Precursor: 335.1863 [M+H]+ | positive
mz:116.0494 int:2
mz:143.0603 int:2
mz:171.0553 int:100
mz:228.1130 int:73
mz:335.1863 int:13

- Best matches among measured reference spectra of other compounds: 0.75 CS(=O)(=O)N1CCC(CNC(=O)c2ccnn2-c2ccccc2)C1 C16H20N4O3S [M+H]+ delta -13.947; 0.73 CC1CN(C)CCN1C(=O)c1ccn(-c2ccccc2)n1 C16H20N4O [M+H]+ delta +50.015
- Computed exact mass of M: 334.1794
- Provide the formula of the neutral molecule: C20H22N4O
- Fragmentation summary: 228.1130 C13H14N3O+; 171.0553 C10H7N2O+
- From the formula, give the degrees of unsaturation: 12
- Assigned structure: CN(CCCNC(=O)c1cccn1-c1cccnc1)c1ccccc1
- Compound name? N-{3-[METHYL(PHENYL)AMINO]PROPYL}-1-(PYRIDIN-3-YL)-1H-PYRROLE-2-CARBOXAMIDE
- Instrument: Orbitrap ID-X
- Energy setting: merged NCE 20/30/60
